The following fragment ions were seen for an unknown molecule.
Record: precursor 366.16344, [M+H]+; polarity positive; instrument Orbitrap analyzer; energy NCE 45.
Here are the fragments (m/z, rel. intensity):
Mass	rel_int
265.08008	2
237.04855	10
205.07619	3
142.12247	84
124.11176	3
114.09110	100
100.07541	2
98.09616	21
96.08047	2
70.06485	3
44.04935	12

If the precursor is [M+H]+, then M = 366.16344 - 1.0073 = 365.1562 Da.
Formula: C21H23N3OS, -0.1 ppm, RDBE 12 (one of 37 candidates at 5 ppm).
Given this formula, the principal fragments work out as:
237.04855 C14H9N2S+, loss of C7H15NO
142.12247 C8H16NO+, loss of C13H8N2S
114.09110 C6H12NO+, loss of C15H12N2S
98.09616 C6H12N+, loss of C15H12N2OS
44.04935 C2H6N+, loss of C19H18N2OS
Structural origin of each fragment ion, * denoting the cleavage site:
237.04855 *CN1c2ccccc2Sc2ccc(C#N)cc21
142.12247 *CCCN1CCC(O)CC1
114.09110 *CN1CCC(O)CC1
98.09616 *CN1CCC(*)CC1
Which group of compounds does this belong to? Phenothiazines
Identified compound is periciazine; C21H23N3OS; C(CCN1c2ccccc2Sc2ccc(C#N)cc21)N1CCC(O)CC1
